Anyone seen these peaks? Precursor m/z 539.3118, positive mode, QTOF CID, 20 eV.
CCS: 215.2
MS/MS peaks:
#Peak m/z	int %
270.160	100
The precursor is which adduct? [2M+H]+. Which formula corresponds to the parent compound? C16H19N3O. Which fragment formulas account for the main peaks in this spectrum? 270.160 C16H20N3O+.
